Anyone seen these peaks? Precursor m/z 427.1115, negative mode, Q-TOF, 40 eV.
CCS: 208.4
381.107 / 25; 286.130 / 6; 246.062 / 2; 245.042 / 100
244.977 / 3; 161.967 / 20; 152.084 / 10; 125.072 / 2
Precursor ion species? [M+HCOO]-
Formula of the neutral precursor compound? C16H22N4O3S2
Product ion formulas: 381.107 C16H21N4O3S2-; 245.042 C9H13N2O2S2-; 161.967 C4H4NO2S2-
Give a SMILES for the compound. Cc1nn(C)cc1CC(=O)NC1CCCN(S(=O)(=O)c2cccs2)C1
Library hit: 2-(1,3-dimethyl-1H-pyrazol-4-yl)-N-[(3R)-1-(thiophene-2-sulfonyl)piperidin-3-yl]acetamide
